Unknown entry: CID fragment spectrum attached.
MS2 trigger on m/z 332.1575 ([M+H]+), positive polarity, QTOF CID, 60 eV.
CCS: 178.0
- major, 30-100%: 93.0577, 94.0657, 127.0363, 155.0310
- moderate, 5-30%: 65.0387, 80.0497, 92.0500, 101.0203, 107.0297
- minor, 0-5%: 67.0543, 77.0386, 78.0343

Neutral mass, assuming [M+H]+: 332.1575 - 1.0073 = 331.1502 Da.
Of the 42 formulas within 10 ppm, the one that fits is C18H19F2N3O (+1.8 ppm, RDBE 10).
Main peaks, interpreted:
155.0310 C8H5F2O+, loss of C10H15N3
127.0363 C7H5F2+, loss of C11H15N3O
107.0297 C7H4F+, loss of C11H16FN3O
93.0577 C6H7N+, loss of C12H13F2N2O
92.0500 C6H6N+, loss of C12H14F2N2O
80.0497 C5H6N+, loss of C13H14F2N2O
77.0386 C6H5+, loss of C12H15F2N3O; phenyl
67.0543 C5H7+, loss of C13H13F2N3O
65.0387 C5H5+, loss of C13H15F2N3O
Annotated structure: 1-(2,5-difluoro-4-methylbenzoyl)-4-[(pyridin-3-yl)methyl]piperazine (C18H19F2N3O), C(c1cccnc1)N1CCN(C(=O)c2cc(F)c(C)cc2F)CC1
